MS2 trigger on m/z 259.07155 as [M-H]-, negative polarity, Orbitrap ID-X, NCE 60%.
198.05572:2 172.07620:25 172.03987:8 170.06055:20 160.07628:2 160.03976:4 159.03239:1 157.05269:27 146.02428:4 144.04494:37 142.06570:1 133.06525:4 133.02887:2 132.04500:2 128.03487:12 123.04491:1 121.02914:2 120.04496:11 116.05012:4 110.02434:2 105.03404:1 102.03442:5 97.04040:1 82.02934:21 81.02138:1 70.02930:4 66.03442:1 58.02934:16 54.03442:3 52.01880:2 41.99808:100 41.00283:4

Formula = C13H12N2O4
Smiles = O=C1CCC(N2C(=O)c3ccccc3C2O)C(=O)N1
